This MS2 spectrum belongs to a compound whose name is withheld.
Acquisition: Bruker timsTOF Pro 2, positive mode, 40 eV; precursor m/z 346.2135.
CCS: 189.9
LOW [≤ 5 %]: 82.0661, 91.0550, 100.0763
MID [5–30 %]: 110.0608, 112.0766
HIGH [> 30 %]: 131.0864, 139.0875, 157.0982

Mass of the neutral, [M+H]+ basis: 346.2135 - 1.0073 = 345.2062 Da
There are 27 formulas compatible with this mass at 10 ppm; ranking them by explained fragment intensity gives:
C19H27N3O3 +2.8 ppm, 98%
C13H28N7O2P +5.8 ppm, 98%
C12H24FN9O2 +7.3 ppm, 98%
C16H28FN3O4 -0.5 ppm, 83%
C16H31N3O3S -6.9 ppm, 83%
Parsimony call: C19H27N3O3 (+2.8 ppm, RDBE 8) beats C13H28N7O2P, which covers the fragments equally but needs more heteroatom kinds.
Main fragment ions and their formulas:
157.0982 C7H13N2O2+, loss of C12H15NO
139.0875 C7H11N2O+, loss of C12H17NO2
131.0864 C10H11+, loss of C9H17N3O3
112.0766 C6H10NO+, loss of C13H18N2O2
110.0608 C6H8NO+, loss of C13H20N2O2
91.0550 C7H7+, loss of C12H21N3O3; benzyl/tropylium
82.0661 C5H8N+, loss of C14H20N2O3
Note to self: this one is NC(=O)C1(O)CCCN(CCC(=O)NC2CCCc3ccccc32)C1, C19H27N3O3.
